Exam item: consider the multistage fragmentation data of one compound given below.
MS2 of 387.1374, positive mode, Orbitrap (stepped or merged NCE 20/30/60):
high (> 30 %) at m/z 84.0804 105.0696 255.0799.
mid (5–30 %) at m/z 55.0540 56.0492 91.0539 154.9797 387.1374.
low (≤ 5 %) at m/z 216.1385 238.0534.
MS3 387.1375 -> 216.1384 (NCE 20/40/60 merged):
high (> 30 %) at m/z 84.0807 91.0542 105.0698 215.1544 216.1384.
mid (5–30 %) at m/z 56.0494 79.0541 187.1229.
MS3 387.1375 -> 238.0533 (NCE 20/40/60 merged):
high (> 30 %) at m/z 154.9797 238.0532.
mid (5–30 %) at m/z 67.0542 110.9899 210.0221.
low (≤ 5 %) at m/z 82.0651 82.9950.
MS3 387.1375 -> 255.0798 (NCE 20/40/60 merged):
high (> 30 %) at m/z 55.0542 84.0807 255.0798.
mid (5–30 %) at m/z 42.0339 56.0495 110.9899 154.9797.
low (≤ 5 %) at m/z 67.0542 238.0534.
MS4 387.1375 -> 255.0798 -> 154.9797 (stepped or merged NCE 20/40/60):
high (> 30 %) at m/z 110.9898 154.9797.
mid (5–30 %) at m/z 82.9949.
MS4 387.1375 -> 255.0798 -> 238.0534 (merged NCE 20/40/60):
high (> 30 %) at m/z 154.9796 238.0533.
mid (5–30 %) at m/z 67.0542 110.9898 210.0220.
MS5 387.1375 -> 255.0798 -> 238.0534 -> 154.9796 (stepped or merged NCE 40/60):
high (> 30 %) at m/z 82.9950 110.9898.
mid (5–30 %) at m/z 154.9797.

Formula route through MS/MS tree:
C20H23N2O4S+ -(C6H5NO3S)-> C14H18NO+
C20H23N2O4S+ -(C9H11NO)-> C11H12NO3S+
C20H23N2O4S+ -(C9H8O)-> C11H15N2O3S+ -(C5H12N2)-> C6H3O3S+
C20H23N2O4S+ -(C9H8O)-> C11H15N2O3S+ -(H3N)-> C11H12NO3S+ -(C5H9N)-> C6H3O3S+
Precursor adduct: [M+H]+. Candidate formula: C20H22N2O4S. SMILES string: O=C(NC1CCN(C(=O)CCc2ccccc2)CC1)c1ccc(C(=O)O)s1.
